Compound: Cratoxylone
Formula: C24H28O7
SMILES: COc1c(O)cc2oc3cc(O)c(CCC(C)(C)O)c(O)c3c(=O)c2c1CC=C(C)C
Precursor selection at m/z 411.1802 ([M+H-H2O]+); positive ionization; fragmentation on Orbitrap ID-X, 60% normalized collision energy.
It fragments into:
strong (>30%): 307.0612 299.0555 297.0393 284.0320 272.0680 271.0602
medium (5-30%): 355.1175 337.1077 325.0710 322.0846 311.0558 285.0403
